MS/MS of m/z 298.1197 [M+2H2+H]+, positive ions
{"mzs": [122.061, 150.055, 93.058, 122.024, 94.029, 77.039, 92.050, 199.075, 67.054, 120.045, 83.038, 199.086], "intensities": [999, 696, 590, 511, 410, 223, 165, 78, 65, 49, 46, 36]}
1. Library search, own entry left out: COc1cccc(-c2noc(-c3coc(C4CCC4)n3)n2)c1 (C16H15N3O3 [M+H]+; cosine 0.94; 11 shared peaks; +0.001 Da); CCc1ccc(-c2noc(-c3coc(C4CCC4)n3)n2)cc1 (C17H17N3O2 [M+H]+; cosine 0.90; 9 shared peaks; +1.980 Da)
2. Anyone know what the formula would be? C15H16ClNO3
3. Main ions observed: 150.055 C8H8NO2+, 122.061 C7H8NO+, 93.058 C6H7N+
4. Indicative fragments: 77.039 = phenyl
5. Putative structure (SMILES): c1cc(Cl)c2c(c1)N(C(=O)C1CCC(C(=O)O)C1)CC2
6. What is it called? rac-(1R,3S)-3-(4-chloro-2,3-dihydro-1H-indole-1-carbonyl)cyclopentane-1-carboxylic acid
7. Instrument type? Bruker timsTOF Pro 2
8. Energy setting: 60 eV
9. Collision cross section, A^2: 172.4
